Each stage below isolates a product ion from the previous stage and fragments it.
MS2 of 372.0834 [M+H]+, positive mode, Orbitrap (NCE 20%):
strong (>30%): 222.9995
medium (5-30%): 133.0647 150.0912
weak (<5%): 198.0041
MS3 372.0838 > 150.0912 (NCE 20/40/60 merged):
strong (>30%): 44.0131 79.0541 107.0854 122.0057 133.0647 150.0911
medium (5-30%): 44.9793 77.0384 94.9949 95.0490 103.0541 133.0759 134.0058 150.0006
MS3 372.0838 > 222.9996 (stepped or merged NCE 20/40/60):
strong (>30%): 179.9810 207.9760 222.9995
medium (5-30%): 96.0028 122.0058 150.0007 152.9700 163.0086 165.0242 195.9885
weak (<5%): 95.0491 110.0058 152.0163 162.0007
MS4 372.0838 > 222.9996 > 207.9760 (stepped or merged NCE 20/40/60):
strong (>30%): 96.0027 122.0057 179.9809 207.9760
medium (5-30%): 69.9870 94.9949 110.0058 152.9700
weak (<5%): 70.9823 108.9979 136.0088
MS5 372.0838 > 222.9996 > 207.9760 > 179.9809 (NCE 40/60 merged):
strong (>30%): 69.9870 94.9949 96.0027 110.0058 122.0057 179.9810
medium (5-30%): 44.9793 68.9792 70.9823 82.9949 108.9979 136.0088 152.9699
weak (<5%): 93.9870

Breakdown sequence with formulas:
C18H18N3O2S2+ -(C9H6N2OS2)-> C9H12NO+
C18H18N3O2S2+ -(C9H11NO)-> C9H7N2OS2+ -(CH3)-> C8H4N2OS2+ -(CO)-> C7H4N2S2+
Formula	C18H17N3O2S2
Smiles	CCc1ccc(C(=O)NC(=S)Nc2nc3ccc(OC)cc3s2)cc1
